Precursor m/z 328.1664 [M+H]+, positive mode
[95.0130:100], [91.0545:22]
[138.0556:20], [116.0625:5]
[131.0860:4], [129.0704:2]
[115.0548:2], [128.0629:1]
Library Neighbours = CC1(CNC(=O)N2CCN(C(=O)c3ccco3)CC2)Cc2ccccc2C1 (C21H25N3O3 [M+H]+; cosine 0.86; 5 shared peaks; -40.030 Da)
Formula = C18H21N3O3
Precursor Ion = C18H22N3O3+
Diagnostic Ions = 91.0545 = benzyl/tropylium
Smiles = C(NC(=O)NCCNC(=O)c1ccco1)C1CC1c1ccccc1
Instrument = Bruker timsTOF Pro 2
Collision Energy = 60 eV
Ccs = 179.8
